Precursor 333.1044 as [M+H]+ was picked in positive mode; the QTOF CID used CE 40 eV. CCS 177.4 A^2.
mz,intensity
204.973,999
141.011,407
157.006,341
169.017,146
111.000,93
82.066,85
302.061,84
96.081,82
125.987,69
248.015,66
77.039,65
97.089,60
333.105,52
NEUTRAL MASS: 332.0961
PRECURSOR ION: C14H22ClN2O3S+
FRAGMENTS: 302.061 C13H17ClNO3S+, 248.015 C9H11ClNO3S+, 204.973 C7H6ClO3S+, 125.987 C6H3ClO+, 111.000 C6H4Cl+, 96.081 C6H10N+, 82.066 C5H8N+, 77.039 C6H5+
DIAGNOSTIC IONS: 77.039 = phenyl
FORMULA: C14H21ClN2O3S
RDBE: 5
GROUPS: methoxy, secondary amine, sulfonamide, benzene ring, piperidine, aryl chloride
SMILES: CNCC1CCCN(S(=O)(=O)c2ccc(OC)c(Cl)c2)C1
